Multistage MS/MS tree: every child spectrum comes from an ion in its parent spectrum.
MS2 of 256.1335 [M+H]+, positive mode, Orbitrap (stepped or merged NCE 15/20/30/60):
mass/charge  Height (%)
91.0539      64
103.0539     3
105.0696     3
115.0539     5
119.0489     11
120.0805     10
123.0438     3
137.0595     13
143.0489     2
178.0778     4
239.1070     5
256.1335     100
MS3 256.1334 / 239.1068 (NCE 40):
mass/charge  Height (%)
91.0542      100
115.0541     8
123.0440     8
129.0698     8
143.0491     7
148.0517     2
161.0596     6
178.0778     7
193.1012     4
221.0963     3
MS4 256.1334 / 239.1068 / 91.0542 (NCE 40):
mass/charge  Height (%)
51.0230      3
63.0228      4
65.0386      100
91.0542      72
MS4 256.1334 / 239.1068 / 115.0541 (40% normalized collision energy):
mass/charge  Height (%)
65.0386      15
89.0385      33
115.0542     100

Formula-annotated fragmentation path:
C16H18NO2+, minus H3N gives C16H15O2+, minus C9H8O2 gives C7H7+
C16H18NO2+, minus H3N gives C16H15O2+, minus C7H8O2 gives C9H7+
- MolecularFormula: C16H17NO2
- Which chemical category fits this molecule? Organoheterocyclic compounds > Benzazepines
- What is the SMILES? Oc1cc2c(cc1O)C(c1ccccc1)CNCC2
